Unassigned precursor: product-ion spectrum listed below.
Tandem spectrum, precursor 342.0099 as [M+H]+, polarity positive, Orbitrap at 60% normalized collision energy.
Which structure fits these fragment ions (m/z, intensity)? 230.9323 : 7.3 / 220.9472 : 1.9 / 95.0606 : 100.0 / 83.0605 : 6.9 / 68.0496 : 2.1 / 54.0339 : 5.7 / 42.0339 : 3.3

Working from [M+H]+: M = 342.0099 - 1.0073 = 341.0026 Da.
The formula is C12H12IN3O (+0.3 ppm, RDBE 8).
The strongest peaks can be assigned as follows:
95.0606 C5H7N2+, loss of C7H6INO
83.0605 C4H7N2+, loss of C8H6INO
42.0339 C2H4N+, loss of C10H9IN2O
Verdict: 3-iodo-N-[(1-methyl-1H-pyrazol-4-yl)methyl]benzamide, formula C12H12IN3O, SMILES Cn1cc(CNC(=O)c2cccc(I)c2)cn1.
